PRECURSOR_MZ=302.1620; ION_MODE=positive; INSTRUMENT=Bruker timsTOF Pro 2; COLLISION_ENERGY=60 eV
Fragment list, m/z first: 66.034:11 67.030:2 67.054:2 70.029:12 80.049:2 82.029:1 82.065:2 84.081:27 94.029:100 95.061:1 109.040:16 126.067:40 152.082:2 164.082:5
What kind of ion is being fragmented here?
[M+H]+
Which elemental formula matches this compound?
C15H19N5O2
Annotated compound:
4-methoxy-N-[1-(1H-pyrrole-2-carbonyl)piperidin-4-yl]pyrimidin-2-amine
SMILES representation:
COc1ccnc(NC2CCN(C(=O)c3ccc[nH]3)CC2)n1
